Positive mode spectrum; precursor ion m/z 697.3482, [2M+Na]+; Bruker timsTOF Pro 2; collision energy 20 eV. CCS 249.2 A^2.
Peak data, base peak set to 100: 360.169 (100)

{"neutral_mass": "337.1790", "formula": "C20H23N3O2"}
